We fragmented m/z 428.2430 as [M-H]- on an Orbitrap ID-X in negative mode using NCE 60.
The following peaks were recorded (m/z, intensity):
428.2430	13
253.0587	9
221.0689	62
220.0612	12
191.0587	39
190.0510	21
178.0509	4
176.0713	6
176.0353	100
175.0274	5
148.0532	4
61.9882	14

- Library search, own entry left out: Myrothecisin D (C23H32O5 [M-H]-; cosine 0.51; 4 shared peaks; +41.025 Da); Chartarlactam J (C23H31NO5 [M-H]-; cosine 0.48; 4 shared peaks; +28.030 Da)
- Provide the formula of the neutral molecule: C25H35NO5
- Give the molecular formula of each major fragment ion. 221.0689 C11H11NO4-; 191.0587 C10H9NO3-; 176.0353 C9H6NO3-
- Which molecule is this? Stachybotramide
- Propose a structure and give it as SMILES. CC1CCC2C(C)(C)C(O)CCC2(C)C12Cc1c(O)cc3c(c1O2)CN(CCO)C3=O
